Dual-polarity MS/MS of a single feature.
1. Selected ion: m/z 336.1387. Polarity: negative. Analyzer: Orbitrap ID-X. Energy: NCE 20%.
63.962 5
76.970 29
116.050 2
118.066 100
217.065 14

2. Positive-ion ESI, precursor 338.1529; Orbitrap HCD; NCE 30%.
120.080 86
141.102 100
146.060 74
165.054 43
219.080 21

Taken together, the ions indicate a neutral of 337.1460 from 336.1387 as [M-H]-; 337.1456 from 338.1529 as [M+H]+.
FORMULA: C16H23N3O3S
FRAGMENTS: from the [M+H]+ precursor, 219.080 C8H15N2O3S+, 146.060 C9H8NO+, 141.102 C7H13N2O+, 120.080 C8H10N+
SMILES: CS(=O)(=O)NCC1CCCCN1C(=O)N1CCc2ccccc21
